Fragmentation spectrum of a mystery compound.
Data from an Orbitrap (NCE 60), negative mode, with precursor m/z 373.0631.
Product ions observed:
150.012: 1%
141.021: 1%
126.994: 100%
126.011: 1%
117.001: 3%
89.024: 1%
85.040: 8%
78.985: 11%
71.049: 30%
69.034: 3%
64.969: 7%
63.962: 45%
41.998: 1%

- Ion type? [M-H]-
- Neutral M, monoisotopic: 374.0703
- Looking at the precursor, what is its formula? C15H18ClN2O5S-
- Which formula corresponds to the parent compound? C15H19ClN2O5S
- What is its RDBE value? 7
- Groups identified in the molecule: amide; benzene ring; aryl chloride
- Identify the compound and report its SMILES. CC(Oc1ccc(Cl)cc1)C(=O)NNC(=O)CC1CCS(=O)(=O)C1
